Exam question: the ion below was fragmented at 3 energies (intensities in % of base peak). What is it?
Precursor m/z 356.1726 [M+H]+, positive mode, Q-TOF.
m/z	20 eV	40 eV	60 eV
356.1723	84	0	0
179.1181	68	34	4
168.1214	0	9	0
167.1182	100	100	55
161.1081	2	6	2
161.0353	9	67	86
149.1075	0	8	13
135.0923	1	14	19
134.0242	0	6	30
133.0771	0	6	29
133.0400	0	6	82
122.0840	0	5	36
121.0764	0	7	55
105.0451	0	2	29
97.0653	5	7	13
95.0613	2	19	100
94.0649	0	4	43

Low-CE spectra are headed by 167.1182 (C9H15N2O+); high-CE spectra are headed by 95.0613 (C5H7N2+).
{"fragments": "179.1181 C10H15N2O+; 167.1182 C9H15N2O+; 161.0353 C8H5N2O2+; 149.1075 C9H13N2+; 135.0923 C8H11N2+; 133.0771 C8H9N2+; 133.0400 C7H5N2O+; 122.0840 C7H10N2+", "formula": "C18H21N5O3", "smiles": "Cc1noc2ncc(C(=O)NCC3CCCOC3c3ccnn3C)cc12", "name": "3-methyl-N-{[(2R,3S)-2-(1-methyl-1H-pyrazol-5-yl)oxan-3-yl]methyl}-[1,2]oxazolo[5,4-b]pyridine-5-carboxamide"}
